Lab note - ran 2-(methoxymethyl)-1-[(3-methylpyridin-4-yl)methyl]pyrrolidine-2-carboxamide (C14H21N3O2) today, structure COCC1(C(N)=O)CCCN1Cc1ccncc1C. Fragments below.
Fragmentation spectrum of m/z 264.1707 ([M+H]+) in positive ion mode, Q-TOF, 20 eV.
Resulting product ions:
**Strong, above 30% of base peak** 264.171; 247.145; 215.118
**Medium, 5-30%** 161.108; 114.092; 232.145; 219.150; 144.102
